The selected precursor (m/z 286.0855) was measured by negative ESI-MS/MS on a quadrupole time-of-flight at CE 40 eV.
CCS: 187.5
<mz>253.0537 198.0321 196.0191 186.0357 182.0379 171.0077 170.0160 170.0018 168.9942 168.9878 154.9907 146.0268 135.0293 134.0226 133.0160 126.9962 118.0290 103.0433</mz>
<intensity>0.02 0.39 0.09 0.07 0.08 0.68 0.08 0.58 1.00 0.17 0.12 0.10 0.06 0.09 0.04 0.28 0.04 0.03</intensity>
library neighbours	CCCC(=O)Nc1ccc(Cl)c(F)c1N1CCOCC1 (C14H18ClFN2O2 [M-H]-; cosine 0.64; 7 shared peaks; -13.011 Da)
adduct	[M-H]-
formula	C13H18ClNO4
fragments	198.0321 C9H9ClNO2-, 154.9907 C7H4ClO2-, 126.9962 C6H4ClO-
groups	carboxylic acid; methoxy; secondary amine; benzene ring; aryl chloride
smiles	CCOc1cc(CNCCC(=O)O)cc(Cl)c1OC
name	3-{[(3-chloro-5-ethoxy-4-methoxyphenyl)methyl]amino}propanoic acid
